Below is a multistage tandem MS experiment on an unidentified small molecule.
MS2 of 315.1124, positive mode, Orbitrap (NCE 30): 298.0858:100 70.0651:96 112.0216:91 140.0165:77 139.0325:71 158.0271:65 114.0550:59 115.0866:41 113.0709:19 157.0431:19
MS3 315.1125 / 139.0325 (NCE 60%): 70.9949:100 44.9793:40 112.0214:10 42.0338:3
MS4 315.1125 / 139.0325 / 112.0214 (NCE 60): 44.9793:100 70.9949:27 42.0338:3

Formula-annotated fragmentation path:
C12H19N4O4S+, minus C6H12N2O4 gives C6H7N2S+, minus CHN gives C5H6NS+
adduct	[M+H]+
formula	C12H18N4O4S
smiles	Cc1nc(CC(=O)NC(CCCNC(N)=O)C(=O)O)cs1
